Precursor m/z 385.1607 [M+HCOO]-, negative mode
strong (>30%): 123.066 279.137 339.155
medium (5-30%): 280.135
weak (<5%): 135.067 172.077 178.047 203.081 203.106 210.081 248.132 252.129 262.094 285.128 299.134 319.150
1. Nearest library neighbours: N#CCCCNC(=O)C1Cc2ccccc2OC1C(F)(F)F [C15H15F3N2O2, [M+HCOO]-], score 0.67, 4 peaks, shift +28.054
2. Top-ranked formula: C15H19F3N6
3. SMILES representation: Cn1cc(C(F)(F)F)nc1C1CCCN(Cc2nccc(N)n2)C1
4. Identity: 2-({3-[1-methyl-4-(trifluoromethyl)-1H-imidazol-2-yl]piperidin-1-yl}methyl)pyrimidin-4-amine
5. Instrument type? Bruker timsTOF Pro 2
6. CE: 40 eV
7. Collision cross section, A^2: 188.8
